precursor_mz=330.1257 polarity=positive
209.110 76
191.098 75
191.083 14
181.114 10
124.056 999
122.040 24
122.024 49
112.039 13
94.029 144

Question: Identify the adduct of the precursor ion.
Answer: [M+H]+
Question: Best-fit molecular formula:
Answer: C17H16FN3O3
Question: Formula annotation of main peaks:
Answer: 209.110 C11H14FN2O+, 191.098 C11H12FN2+, 124.056 C7H7FN+, 122.024 C6H4NO2+, 94.029 C5H4NO+
Question: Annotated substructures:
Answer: amide, lactam, benzene ring, pyridine, aryl fluoride
Question: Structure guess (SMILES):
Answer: O=C(c1ncccc1O)N(C)C1CCN(c2ccccc2F)C1=O
Question: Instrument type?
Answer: Bruker timsTOF Pro 2
Question: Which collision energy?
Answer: 40 eV
Question: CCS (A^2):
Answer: 173.3
